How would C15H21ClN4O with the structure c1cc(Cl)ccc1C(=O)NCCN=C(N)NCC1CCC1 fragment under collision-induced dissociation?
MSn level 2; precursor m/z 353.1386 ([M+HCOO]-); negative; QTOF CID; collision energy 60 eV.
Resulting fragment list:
198.054:0.040|197.047:0.061|197.042:0.033|111.000:1.000 [C6H4Cl-]|109.076:0.351 [C6H9N2-]|85.039:0.077
